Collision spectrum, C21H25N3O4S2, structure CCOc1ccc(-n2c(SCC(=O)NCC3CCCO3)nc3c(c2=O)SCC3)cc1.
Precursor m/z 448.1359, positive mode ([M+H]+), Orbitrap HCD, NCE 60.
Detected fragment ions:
85.0106 | 0.06
112.0215 | 0.07 C5H6NS+
127.0353 | 0.03
140.0164 | 1.00 C6H6NOS+
158.0270 | 0.09 C6H8NO2S+
168.0114 | 0.52
169.9730 | 0.04 C6H4NOS2+
179.0401 | 0.04
232.0428 | 0.03
260.0742 | 0.08
319.0571 | 0.05 C15H15N2O2S2+
347.0517 | 0.11 C16H15N2O3S2+
